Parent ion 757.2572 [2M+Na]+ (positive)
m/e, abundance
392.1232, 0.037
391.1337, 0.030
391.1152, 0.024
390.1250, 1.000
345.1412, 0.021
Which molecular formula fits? C20H21N3O2S. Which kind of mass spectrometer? Bruker timsTOF Pro 2. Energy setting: 20 eV. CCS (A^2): 260.9.
